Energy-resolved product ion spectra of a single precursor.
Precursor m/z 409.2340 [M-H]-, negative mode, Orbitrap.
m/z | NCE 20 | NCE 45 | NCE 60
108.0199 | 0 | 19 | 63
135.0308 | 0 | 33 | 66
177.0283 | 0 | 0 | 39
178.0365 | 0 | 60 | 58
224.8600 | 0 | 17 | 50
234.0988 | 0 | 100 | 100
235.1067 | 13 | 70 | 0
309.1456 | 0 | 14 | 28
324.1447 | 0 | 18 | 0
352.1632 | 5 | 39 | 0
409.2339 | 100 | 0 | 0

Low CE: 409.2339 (C22H29N6O2-) most intense. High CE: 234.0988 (C10H12N5O2-) most intense.
Main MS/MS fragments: 352.1632 C18H20N6O2-, 324.1447 C17H18N5O2-, 309.1456 C16H17N6O-, 235.1067 C10H13N5O2-, 234.0988 C10H12N5O2-, 178.0365 C6H4N5O2-, 177.0283 C6H3N5O2-, 135.0308 C5H3N4O-
Which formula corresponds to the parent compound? C22H30N6O2
Predicted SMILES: CCCCOc1nc(N)c2c(n1)N(Cc1cccc(CN3CCCC3)c1)CC(=O)N2
Exam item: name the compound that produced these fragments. Vesatolimod
